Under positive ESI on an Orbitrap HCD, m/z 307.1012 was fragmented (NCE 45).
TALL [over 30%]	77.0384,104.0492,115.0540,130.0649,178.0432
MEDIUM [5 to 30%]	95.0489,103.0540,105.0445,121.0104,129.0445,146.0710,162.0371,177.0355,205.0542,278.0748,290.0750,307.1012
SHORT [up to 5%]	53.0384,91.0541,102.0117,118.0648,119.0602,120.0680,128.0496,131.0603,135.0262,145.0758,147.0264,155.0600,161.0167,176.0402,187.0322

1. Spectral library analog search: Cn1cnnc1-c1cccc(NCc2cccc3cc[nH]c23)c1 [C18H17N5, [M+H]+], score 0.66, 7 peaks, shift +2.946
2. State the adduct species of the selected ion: [M+H]+
3. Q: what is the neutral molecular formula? C17H14N4S
4. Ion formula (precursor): C17H15N4S+
5. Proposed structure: C1C=C(c2ccccc2)Sc2nnc(-c3ccccc3)n2N1
